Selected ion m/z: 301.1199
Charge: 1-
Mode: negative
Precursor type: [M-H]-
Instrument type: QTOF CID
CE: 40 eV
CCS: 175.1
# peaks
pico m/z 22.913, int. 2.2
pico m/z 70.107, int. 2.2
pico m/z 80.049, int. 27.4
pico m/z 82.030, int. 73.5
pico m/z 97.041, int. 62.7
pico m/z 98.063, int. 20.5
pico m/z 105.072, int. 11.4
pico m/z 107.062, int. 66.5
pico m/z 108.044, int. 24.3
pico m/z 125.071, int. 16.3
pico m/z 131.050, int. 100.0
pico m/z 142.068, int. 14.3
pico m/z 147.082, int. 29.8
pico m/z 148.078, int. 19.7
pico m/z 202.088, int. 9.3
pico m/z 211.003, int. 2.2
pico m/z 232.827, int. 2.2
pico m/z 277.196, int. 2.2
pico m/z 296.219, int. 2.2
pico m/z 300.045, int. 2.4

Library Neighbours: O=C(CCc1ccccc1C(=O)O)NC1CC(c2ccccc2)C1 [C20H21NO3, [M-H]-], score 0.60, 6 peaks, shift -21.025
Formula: C16H18N2O4
Fragments: 131.050 C9H7O-, 107.062 C6H7N2-, 82.030 C4H4NO-
Smiles: CCc1cc(CNC(=O)CCc2ccc(C(=O)O)cc2)on1
